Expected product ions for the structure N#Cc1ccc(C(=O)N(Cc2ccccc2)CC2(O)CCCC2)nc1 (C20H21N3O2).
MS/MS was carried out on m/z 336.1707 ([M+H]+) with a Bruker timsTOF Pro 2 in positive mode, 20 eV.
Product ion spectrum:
# Product m/z	Intensity
91.055	100
192.139	99
171.117	43
318.162	32
129.070	17
81.070	15
148.050	14
238.099	11
228.112	7
188.144	7
160.051	4
226.097	4
332.143	4
143.087	2
